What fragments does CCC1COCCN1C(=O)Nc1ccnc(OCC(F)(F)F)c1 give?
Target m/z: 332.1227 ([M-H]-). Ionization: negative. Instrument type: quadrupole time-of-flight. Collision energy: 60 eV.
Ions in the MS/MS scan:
MZ	int
151.0309	100
103.0293	11
134.0132	9
78.9990	7
104.0134	6
131.0253	6
125.0159	5
177.0106	4
107.0022	4
123.0367	3
77.0138	3
108.0317	3
145.0280	2
171.0376	2
